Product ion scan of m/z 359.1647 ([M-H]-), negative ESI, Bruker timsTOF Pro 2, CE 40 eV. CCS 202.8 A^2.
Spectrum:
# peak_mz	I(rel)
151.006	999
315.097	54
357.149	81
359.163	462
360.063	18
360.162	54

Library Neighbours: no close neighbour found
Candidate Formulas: C19H25ClN4O (+0.8 ppm), C12H27F2N4O4P (-5.1 ppm), C16H31ClF2O2S (+5.1 ppm), C12H24N8O3S (+7.7 ppm), C10H26FN6O5P (+9.3 ppm); 67 CHNOPSFCl formulas within 10 ppm
Formula: C19H25ClN4O
Smiles: CN1CCCC12CCN(CCC(=O)Nc1ccc(C#N)c(Cl)c1)CC2
Name: N-(3-chloro-4-cyanophenyl)-3-{1-methyl-1,8-diazaspiro[4.5]decan-8-yl}propanamide
